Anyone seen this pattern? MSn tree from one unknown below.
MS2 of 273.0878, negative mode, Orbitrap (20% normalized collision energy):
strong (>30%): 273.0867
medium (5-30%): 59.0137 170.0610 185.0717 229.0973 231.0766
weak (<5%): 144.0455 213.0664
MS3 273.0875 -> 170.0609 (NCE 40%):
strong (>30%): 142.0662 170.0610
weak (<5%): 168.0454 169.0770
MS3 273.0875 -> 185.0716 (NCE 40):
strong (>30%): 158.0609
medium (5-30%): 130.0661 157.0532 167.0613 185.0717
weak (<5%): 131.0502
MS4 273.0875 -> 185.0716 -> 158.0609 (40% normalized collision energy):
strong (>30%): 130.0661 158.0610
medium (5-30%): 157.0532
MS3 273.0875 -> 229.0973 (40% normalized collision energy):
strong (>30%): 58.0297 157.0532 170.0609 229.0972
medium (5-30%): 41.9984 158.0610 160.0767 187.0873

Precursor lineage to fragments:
C14H13N2O4- -(C3H5NO3)-> C11H8NO-
C14H13N2O4- -(C3H4O3)-> C11H9N2O- -(CHN)-> C10H8NO-
C14H13N2O4- -(CO2)-> C13H13N2O2-
Q: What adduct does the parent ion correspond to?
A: [M-H]-
Q: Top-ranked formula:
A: C14H14N2O4
Q: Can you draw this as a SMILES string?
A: CC(=O)NC(Cc1c[nH]c2ccccc(=O)c12)C(=O)O
